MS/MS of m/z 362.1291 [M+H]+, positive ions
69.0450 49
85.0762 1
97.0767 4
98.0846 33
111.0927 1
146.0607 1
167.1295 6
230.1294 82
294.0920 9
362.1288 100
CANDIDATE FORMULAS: C13H26ClF2N3S2 (-1.8 ppm), C15H27Cl2F2NS (+2.5 ppm), C16H19N5O3S (+2.7 ppm), C11H19F4N5O2S (+6.3 ppm), C13H23N5O3S2 (-6.7 ppm); 88 CHNOPSFCl formulas within 10 ppm
FORMULA: C16H19N5O3S
PRECURSOR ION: C16H20N5O3S+
SMILES: CN1CCN(S(=O)(=O)Cc2noc3ccccc23)CC1c1ncc[nH]1
INSTRUMENT: Bruker timsTOF Pro 2
COLLISION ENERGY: 20 eV
CCS: 179.0
